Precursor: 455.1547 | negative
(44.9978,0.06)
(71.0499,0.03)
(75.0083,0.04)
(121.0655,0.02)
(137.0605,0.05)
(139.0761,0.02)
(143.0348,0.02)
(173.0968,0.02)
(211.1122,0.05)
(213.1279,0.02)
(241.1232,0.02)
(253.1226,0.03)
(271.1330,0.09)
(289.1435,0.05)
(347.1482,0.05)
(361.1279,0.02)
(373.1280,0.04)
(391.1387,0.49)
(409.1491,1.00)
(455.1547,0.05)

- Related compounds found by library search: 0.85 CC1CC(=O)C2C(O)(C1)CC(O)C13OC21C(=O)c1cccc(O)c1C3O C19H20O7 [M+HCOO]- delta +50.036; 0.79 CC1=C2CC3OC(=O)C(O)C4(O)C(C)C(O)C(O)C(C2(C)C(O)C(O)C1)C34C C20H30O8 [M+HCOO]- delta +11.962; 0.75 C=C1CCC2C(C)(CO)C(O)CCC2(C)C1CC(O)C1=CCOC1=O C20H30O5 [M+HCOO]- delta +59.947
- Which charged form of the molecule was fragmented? [M+HCOO]-
- Exact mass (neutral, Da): 410.1577
- Elemental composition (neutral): C20H26O9
- Parent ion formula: C21H27O11-
- Write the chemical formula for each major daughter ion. 409.1491 C20H25O9-; 391.1387 C20H23O8-; 347.1482 C19H23O6-; 289.1435 C17H21O4-; 271.1330 C17H19O3-; 137.0605 C8H9O2-; 75.0083 C2H3O3-; 44.9978 CHO2-
- Compound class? Prenol lipids / Terpene lactones
- Biosynthetic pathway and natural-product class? Terpenoids / Triterpenoids
- Predicted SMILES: CC1=CC(=O)C(O)C2(C)C1CC1OC(=O)C(O)C3(O)C4(C)OCC13C2C(O)C4O
- Name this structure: Bruceine D
- Which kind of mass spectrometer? Orbitrap ID-X, MSn scans merged into one pseudo-MS2
- Collision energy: NCE 15/20/40/60 merged
